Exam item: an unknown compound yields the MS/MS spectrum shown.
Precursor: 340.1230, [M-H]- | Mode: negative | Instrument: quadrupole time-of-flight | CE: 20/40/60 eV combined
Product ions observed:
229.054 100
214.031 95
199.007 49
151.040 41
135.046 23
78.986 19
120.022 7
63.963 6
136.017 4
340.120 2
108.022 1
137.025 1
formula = C16H23NO5S
smiles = COc1cc(C)c(S(=O)(=O)CC(=O)NC2CCCC2)cc1OC
